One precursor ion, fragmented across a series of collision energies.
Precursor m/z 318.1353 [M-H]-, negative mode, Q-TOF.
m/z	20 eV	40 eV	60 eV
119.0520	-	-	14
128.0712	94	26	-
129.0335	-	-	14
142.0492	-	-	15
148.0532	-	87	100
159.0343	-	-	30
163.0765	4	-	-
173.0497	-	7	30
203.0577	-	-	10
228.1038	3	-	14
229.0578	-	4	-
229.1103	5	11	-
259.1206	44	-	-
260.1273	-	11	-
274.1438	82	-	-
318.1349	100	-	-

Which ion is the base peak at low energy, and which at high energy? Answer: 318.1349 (C17H20NO5-) and 148.0532 (C9H8O2-), respectively.
Fragments: 274.1438 C16H20NO3-, 259.1206 C15H17NO3-, 228.1038 C14H14NO2-, 203.0577 C11H9NO3-, 173.0497 C10H7NO2-, 159.0343 C9H5NO2-, 148.0532 C9H8O2-, 129.0335 C9H5O-
Formula: C17H21NO5
Smiles: COc1ccc2c(c1)CC(C(=O)N1CCCC(C(=O)O)C1)CO2
